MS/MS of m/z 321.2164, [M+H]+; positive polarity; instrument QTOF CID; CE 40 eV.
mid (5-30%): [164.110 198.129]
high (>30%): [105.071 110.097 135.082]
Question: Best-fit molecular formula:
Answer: C18H28N2O3
Question: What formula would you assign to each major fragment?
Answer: 198.129 C14H16N+, 164.110 C10H14NO+, 135.082 C9H11O+, 110.097 C7H12N+, 105.071 C8H9+
Question: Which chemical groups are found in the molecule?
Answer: amide; alcohol; methoxy; tertiary amine; benzene ring; piperidine
Question: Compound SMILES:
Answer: COCc1cccc(CN2CCCC(O)(CC(=O)N(C)C)C2)c1
